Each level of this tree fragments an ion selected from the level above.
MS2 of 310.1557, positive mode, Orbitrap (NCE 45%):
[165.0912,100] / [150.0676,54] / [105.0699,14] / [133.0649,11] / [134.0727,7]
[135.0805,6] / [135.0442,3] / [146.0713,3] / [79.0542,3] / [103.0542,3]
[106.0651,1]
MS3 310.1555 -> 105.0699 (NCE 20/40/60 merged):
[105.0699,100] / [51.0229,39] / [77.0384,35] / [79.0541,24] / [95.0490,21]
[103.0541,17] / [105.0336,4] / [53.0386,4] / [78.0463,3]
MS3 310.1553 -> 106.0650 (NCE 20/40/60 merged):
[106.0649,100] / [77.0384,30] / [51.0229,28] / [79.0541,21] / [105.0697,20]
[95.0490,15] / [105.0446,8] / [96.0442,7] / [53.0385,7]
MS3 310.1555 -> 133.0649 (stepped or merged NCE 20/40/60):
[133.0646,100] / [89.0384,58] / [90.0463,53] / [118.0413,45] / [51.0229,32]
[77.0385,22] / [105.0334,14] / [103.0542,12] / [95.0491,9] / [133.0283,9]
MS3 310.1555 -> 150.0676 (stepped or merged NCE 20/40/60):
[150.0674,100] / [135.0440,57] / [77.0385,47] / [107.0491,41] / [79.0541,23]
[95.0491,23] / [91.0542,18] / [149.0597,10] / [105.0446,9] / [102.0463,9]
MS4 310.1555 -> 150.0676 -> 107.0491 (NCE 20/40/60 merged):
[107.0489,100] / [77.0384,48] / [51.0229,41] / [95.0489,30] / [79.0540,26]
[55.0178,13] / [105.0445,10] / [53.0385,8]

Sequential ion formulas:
C18H20N3O2+ -(C10H11N3O2)-> C8H9+
C18H20N3O2+ -(C9H11N3O)-> C9H9O+
C18H20N3O2+ -(C9H10N3)-> C9H10O2+ -(C2H3O)-> C7H7O+
{"adduct": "[M+H]+", "formula": "C18H19N3O2", "smiles": "COc1ccc(CCNc2cnc3ccccc3n2)cc1OC"}
